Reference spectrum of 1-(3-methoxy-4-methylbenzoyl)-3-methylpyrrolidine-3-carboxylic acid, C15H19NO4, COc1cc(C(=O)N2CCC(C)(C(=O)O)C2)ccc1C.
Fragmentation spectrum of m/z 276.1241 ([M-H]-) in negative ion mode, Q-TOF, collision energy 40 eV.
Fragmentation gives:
pk 106.042 100.0 = C7H6O-; pk 164.071 82.4 = C9H10NO2-; pk 232.134 71.0 = C14H18NO2-; pk 121.067 59.6 = C8H9O-; pk 162.056 49.4 = C9H8NO2-; pk 216.102 36.0 = C13H14NO2-; pk 131.038 26.3 = C8H5NO-; pk 161.048 10.6 = C9H7NO2-; pk 146.062 6.7 = C9H8NO-; pk 203.108 6.5 = C13H15O2-; pk 160.038 5.9
